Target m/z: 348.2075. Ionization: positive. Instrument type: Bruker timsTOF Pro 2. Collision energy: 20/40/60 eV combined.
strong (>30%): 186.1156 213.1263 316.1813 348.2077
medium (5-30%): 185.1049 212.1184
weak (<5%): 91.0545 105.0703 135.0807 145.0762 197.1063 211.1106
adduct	[M+H]+
formula	C22H25N3O
smiles	COCc1ccc(CNc2cccc(-c3cn4c(n3)CCCC4)c2)cc1
name	3-{5H,6H,7H,8H-imidazo[1,2-a]pyridin-2-yl}-N-{[4-(methoxymethyl)phenyl]methyl}aniline
